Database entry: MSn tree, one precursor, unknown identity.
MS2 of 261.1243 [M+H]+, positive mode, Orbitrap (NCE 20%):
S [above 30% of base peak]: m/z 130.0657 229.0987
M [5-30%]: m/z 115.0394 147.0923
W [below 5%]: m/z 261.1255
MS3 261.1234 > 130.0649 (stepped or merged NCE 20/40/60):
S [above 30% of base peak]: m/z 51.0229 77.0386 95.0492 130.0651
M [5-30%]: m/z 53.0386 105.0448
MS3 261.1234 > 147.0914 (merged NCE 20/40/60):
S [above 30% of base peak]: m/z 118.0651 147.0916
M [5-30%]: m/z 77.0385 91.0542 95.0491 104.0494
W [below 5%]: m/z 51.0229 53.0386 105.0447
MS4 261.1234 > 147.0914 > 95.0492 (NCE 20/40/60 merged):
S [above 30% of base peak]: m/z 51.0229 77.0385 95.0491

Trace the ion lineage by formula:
C14H17N2O3+ -(C5H9NO3)-> C9H8N+
C14H17N2O3+ -(C5H6O3)-> C9H11N2+
1. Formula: C14H16N2O3
2. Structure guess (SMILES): COC(=O)CCC(=O)N1CCC(c2ccccc2)=N1
